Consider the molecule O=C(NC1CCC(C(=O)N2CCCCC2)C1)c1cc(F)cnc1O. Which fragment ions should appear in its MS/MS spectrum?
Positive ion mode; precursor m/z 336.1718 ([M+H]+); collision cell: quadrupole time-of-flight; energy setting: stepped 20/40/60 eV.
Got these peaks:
m/e|INTENSITY
86.0972|13
111.0359|9
112.0198|17
112.0762|44
139.0307|62
140.0147|78
251.0834|100
336.1728|71
CCS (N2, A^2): 181.2
